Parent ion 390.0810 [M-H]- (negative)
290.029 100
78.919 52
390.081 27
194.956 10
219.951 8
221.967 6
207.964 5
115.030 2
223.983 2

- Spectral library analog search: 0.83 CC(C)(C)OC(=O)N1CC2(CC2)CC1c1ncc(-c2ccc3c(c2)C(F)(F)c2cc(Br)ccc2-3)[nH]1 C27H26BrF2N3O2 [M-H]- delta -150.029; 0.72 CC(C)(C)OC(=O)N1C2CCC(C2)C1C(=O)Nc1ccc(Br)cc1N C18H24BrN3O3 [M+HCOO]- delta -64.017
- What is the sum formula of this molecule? C18H22BrN3O2
- Write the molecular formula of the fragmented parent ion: C18H21BrN3O2-
- Observed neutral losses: C5H8O2 (a Boc group, as isobutene + CO2) to 290.029
- Which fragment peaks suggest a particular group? 78.919 = bromide
- Functional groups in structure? carbamate, benzene ring, piperidine, pyrrolidine, imidazole, aryl bromide
- What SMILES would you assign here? [nH]1c(C2C3CCC(C3)N2C(=O)OC(C)(C)C)nc2ccc(Br)cc12
- Instrument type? Orbitrap ID-X, MSn scans merged into one pseudo-MS2
- Which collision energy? merged NCE 20/40/45/60
